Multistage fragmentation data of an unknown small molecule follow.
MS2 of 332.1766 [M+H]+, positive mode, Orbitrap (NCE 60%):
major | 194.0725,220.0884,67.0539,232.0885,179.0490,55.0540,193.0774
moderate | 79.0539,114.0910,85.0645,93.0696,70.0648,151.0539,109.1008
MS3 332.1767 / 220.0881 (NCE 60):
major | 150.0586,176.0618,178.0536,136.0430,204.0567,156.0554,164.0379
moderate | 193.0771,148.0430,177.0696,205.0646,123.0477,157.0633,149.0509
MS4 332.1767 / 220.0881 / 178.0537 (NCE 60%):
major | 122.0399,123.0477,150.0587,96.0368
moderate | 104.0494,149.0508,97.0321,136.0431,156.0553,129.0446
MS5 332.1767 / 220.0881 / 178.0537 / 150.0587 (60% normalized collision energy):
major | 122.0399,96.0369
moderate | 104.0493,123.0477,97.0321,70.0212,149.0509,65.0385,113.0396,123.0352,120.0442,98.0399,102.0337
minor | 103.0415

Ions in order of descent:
C18H23FN3O2+, minus C7H12O gives C11H11FN3O+, minus C2H4N gives C9H7FN2O+, minus CO gives C8H7FN2+
Q: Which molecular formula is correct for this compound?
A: C18H22FN3O2
Q: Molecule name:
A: 8-fluoro-7-methoxy-N-{6-oxaspiro[4.5]decan-9-yl}quinazolin-4-amine
Q: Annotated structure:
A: COc1ccc2c(NC3CCOC4(CCCC4)C3)ncnc2c1F
